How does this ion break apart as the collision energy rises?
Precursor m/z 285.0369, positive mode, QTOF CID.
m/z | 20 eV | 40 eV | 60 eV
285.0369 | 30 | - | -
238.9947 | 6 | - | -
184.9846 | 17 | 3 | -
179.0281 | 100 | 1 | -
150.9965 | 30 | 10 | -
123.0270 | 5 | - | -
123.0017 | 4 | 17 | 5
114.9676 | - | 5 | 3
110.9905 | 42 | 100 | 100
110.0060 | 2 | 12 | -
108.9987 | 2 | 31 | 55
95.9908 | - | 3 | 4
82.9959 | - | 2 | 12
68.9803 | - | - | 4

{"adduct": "[M+H]+", "formula": "C11H12N2O3S2", "name": "ethyl 2-{[5-(thiophen-2-yl)-1,3,4-oxadiazol-2-yl]sulfanyl}propanoate", "smiles": "CCOC(=O)C(C)Sc1nnc(-c2cccs2)o1"}
